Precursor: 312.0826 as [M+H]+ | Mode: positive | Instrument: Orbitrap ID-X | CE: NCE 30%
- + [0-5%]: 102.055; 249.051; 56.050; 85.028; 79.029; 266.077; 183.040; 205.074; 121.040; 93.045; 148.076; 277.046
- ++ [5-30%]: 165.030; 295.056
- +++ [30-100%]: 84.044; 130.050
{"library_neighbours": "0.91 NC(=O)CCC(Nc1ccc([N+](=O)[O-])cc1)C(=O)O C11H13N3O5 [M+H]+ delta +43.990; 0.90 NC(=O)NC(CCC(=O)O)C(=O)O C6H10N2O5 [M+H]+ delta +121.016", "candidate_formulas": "C12H13N3O7 (-0.1 ppm), C8H9F4N7O2 (-0.2 ppm), C10H15F2N3O4S (+0.6 ppm), C11H19FNO4PS (-1.0 ppm), C9H14FN3O8 (-3.8 ppm); 30 CHNOPSFCl formulas within 5 ppm", "formula": "C12H13N3O7", "fragments": "295.056 C12H11N2O7+, 165.030 C7H5N2O3+, 130.050 C5H8NO3+, 102.055 C4H8NO2+, 84.044 C4H6NO+", "smiles": "NC(CCC(=O)Nc1ccc([N+](=O)[O-])c(C(=O)O)c1)C(=O)O"}
